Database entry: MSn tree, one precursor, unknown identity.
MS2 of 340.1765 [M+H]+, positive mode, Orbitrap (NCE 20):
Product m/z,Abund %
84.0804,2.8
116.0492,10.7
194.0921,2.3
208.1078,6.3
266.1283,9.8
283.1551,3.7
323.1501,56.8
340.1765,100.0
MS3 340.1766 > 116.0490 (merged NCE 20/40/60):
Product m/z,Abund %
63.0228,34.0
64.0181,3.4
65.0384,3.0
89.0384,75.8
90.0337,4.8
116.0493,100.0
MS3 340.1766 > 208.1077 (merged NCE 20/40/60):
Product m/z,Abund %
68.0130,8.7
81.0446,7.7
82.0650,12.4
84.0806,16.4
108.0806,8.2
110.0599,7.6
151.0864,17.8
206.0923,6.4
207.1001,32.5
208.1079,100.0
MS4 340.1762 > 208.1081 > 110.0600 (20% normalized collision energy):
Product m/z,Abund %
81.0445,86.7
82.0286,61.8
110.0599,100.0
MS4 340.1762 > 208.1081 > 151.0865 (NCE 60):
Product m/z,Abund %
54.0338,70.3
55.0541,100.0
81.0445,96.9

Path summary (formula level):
C18H22N5O2+ -(C10H16N4O2)-> C8H6N+
C18H22N5O2+ -(C8H8N2)-> C10H14N3O2+ -(C2H3NO)-> C8H11N2O+
{"formula": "C18H21N5O2", "class": "Benzonitriles", "smiles": "Cn1c(=O)cc(N2CCCC(N)C2)n(Cc2ccccc2C#N)c1=O", "name": "Alogliptin"}
